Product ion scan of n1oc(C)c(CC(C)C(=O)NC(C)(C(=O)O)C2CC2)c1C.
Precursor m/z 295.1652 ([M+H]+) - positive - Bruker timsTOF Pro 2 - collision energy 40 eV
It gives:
above 30% of base peak: 110.061 [C6H8NO+] 138.092 [C8H12NO+] 96.081 [C6H10N+] 84.081 [C5H10N+]
5-30%: 113.061 [C6H9O2+] 183.114 [C9H15N2O2+] 124.076 [C7H10NO+] 95.050 [C6H7O+]
Collision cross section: 166.6
